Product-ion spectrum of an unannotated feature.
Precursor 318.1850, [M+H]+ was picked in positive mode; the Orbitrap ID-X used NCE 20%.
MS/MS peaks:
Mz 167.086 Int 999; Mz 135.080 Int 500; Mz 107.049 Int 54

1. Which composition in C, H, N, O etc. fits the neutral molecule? C22H23NO
2. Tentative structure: CCOc1ccc(CNC(c2ccccc2)c2ccccc2)cc1
